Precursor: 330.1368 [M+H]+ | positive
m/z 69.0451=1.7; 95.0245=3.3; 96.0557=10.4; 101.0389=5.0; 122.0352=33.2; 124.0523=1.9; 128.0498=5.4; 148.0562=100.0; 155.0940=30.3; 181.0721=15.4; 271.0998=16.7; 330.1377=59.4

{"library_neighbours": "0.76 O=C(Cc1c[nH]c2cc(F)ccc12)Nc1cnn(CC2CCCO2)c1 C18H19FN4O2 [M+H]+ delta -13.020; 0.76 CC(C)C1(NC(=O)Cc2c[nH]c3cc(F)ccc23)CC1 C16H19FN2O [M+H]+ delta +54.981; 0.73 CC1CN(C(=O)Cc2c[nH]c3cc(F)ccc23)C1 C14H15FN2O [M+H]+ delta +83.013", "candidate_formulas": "C16H16FN5O2 (+2.2 ppm), C15H21ClFN3O2 (-3.4 ppm), C16H25ClNO2P (-4.9 ppm), C13H22F3NO3S (+6.9 ppm); 45 CHNOPSFCl formulas within 10 ppm", "formula": "C16H16FN5O2", "fragments": "271.0998 C14H12FN4O+; 148.0562 C9H7FN+; 122.0352 C5H4N3O+", "groups": "amide; benzene ring; indole; pyrazole; aryl fluoride", "smiles": "CNC(=O)Cn1cc(NC(=O)Cc2c[nH]c3cc(F)ccc23)cn1", "instrument": "Bruker timsTOF Pro 2", "collision_energy": "stepped 20/40/60 eV", "ccs": "183.5"}
